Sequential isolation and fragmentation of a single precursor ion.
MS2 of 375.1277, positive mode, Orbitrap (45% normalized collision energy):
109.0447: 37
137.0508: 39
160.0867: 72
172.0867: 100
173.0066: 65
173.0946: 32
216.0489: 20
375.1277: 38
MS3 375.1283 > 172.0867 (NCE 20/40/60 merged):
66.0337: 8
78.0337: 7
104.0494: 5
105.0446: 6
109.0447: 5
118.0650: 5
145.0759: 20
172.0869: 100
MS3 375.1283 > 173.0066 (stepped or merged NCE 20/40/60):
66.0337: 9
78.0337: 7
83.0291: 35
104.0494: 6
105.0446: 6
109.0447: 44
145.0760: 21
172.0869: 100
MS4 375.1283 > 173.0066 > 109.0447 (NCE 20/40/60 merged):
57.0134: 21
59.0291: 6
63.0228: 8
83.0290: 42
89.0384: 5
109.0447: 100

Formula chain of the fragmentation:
C18H20FN4O2S+ -(C8H10FNO2S)-> C10H10N3+
C18H20FN4O2S+ -(C11H14N4)-> C7H6FO2S+ -(O2S)-> C7H6F+
Adduct: [M+H]+
Formula: C18H19FN4O2S
Smiles: Cc1cc(F)ccc1S(=O)(=O)NCCn1nc(-c2cccnc2)cc1C
